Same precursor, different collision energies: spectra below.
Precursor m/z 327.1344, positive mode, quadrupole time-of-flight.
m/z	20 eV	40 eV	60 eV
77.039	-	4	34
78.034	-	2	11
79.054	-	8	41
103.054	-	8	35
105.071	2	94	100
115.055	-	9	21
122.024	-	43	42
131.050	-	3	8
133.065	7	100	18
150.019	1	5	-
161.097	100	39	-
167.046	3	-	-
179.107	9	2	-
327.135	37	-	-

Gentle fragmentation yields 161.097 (C11H13O+) as the main ion, while stronger fragmentation makes 105.071 (C8H9+) the main ion.
adduct	[M+H]+
fragments	161.097 C11H13O+; 133.065 C9H9O+; 122.024 C6H4NO2+; 115.055 C9H7+; 105.071 C8H9+; 103.054 C8H7+; 79.054 C6H7+; 78.034 C5H4N+
formula	C18H18N2O4
smiles	c1cc(C2(NC(=O)c3ccc(C(=O)O)cn3)CC2)ccc1OCC
